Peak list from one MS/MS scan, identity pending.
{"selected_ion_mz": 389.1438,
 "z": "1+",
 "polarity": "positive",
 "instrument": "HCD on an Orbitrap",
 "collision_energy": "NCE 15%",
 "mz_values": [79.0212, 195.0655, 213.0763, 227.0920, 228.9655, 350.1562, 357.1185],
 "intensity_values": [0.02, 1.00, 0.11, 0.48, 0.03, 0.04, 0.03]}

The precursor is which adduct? [M+H]+. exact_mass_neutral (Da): 388.1369. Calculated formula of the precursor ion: C17H25O10+. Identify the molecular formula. C17H24O10. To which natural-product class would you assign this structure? Terpenoids / Monoterpenoids / Iridoids monoterpenoids. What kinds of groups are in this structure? ester; ketone; alcohol; methoxy; glycoside. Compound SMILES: COC(=O)C1=COC(OC2OC(CO)C(O)C(O)C2O)C2C(C)CC(=O)C12. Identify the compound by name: Verbenalin.
